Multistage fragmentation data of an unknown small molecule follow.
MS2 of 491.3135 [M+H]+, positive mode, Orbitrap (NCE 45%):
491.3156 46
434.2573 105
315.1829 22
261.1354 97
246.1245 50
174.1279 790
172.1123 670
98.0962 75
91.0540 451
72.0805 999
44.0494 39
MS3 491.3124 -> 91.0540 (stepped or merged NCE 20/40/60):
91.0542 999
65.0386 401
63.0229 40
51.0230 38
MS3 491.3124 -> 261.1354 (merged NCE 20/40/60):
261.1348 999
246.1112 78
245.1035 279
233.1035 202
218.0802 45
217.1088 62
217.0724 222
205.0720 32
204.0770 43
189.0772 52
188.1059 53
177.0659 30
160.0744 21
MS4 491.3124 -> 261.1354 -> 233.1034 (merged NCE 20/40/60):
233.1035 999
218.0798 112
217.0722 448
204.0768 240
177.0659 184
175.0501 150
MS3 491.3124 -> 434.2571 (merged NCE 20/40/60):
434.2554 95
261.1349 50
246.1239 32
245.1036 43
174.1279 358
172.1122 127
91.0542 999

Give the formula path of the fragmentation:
C28H39N6O2+ -(C21H32N6O2)-> C7H7+
C28H39N6O2+ -(C15H22N2)-> C13H17N4O2+ -(C2H4)-> C11H13N4O2+
C28H39N6O2+ -(C3H7N)-> C25H32N5O2+
Molecular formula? C28H38N6O2. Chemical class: Benzylpiperidines. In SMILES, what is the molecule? COc1cc2nc(N3CCCN(C)CC3)nc(NC3CCN(Cc4ccccc4)CC3)c2cc1OC.
